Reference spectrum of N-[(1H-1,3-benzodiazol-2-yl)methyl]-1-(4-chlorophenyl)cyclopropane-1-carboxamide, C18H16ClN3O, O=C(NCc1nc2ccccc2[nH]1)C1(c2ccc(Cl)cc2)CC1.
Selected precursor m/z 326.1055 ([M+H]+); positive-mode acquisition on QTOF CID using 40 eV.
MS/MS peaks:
# s > 30 %
115.0547, 116.0624, 131.0610, 151.0315
Collision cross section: 182.9
